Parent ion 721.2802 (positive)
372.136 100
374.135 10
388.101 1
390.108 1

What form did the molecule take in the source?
[2M+Na]+
Mass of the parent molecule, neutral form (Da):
349.1460
Molecular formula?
C17H23N3O3S
Precursor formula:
C34H46N6NaO6S2+
MS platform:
Bruker timsTOF Pro 2
Collision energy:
stepped 20/40/60 eV
CCS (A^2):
256.6
